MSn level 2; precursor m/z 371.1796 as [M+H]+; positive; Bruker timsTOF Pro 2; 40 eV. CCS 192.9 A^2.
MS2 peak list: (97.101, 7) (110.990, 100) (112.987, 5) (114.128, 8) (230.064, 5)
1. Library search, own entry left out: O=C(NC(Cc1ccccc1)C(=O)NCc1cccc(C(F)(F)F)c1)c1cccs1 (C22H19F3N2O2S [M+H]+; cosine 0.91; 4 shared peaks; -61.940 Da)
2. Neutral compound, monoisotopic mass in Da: 370.1715
3. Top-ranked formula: C21H26N2O2S
4. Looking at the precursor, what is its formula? C21H27N2O2S+
5. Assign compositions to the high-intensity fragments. 230.064 C13H12NOS+, 114.128 C7H16N+, 110.990 C5H3OS+, 97.101 C7H13+
6. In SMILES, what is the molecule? O=C(NC(Cc1ccccc1)C(=O)NCC1CCCCC1)c1cccs1
